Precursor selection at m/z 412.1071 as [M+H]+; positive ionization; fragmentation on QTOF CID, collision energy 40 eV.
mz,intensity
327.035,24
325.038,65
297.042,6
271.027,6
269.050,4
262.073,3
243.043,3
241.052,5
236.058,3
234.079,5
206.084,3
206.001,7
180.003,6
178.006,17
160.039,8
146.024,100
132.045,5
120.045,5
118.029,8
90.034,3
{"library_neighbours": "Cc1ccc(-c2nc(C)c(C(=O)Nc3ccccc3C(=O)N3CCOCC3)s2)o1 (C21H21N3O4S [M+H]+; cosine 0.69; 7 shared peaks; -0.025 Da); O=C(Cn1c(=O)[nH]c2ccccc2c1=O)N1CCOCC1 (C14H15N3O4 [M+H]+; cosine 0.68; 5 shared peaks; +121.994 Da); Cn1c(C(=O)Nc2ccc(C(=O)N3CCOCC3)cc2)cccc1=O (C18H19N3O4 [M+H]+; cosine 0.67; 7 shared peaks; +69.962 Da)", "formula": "C21H18ClN3O4", "fragments": "325.038 C17H10ClN2O3+, 178.006 C9H5ClNO+, 160.039 C9H6NO2+, 146.024 C8H4NO2+, 118.029 C7H4NO+", "groups": "amide, benzene ring, morpholine, aryl chloride", "smiles": "O=C(Nc1cccc(C(=O)N2CCOCC2)c1)c1cc(-c2cccc(Cl)c2)no1", "name": "3-(3-chlorophenyl)-N-[3-(morpholine-4-carbonyl)phenyl]-1,2-oxazole-5-carboxamide"}
